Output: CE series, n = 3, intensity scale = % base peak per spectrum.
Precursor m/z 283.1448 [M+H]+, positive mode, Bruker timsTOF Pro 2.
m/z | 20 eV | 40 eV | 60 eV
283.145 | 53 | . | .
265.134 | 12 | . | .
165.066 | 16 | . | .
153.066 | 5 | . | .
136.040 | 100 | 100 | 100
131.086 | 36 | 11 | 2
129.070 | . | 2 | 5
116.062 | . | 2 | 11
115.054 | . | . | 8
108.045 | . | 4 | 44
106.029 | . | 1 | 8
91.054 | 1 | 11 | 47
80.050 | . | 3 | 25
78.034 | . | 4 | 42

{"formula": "C17H18N2O2", "smiles": "Cn1cccc(C(=O)NCC2CC2c2ccccc2)c1=O", "name": "1-methyl-2-oxo-N-{[(1S,2S)-2-phenylcyclopropyl]methyl}-1,2-dihydropyridine-3-carboxamide"}
